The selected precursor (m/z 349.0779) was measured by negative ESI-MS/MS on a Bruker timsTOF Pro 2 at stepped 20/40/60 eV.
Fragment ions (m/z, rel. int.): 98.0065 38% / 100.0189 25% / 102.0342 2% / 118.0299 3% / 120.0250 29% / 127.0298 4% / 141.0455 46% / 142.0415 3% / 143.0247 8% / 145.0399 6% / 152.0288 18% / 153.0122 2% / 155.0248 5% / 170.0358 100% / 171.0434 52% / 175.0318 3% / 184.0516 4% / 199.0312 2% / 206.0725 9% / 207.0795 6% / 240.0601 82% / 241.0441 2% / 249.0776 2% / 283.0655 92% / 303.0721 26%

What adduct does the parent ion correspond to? [M+HCOO]-. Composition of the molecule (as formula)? C14H13FN4OS. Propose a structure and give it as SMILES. Cc1csc(CNC(=O)NCc2ccc(C#N)cc2F)n1.
